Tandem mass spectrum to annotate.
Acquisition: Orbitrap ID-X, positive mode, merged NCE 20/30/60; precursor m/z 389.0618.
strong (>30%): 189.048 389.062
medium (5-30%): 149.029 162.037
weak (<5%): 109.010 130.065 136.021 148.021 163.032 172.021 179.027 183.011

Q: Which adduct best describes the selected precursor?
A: [M+H]+
Q: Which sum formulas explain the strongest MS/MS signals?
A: 189.048 C10H9N2S+; 162.037 C9H8NS+; 109.010 C6H5S+
Q: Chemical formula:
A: C18H16N2O4S2
Q: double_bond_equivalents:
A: 12
Q: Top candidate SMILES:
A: CS(=O)(=O)c1cccc(C(=O)OC2CN(c3nc4ccccc4s3)C2)c1
